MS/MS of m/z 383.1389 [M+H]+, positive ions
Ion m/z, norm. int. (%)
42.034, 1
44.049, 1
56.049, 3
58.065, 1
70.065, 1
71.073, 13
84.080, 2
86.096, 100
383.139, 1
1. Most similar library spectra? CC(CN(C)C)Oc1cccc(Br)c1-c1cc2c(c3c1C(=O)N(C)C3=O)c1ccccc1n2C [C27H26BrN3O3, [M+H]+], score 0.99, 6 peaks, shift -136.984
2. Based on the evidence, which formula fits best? C19H19ClN6O
3. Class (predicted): Organoheterocyclic compounds / Isoquinolines and derivatives
4. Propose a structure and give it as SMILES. CC(CN(C)C)Oc1nc(Nc2cc3cccc(Cl)c3cn2)cnc1C#N
5. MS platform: Orbitrap ID-X
6. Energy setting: merged NCE 15/20/60
